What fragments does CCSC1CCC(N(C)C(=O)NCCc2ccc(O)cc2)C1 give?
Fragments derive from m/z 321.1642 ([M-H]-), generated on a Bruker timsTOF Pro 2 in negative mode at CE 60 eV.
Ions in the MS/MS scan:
over 30% | 93.0345, 106.0430, 119.0531
5 to 30% | 73.0423, 92.0511, 107.0499, 119.0493, 130.0694, 131.0357, 136.0762, 191.0841
up to 5% | 105.0354, 172.0542, 196.0210
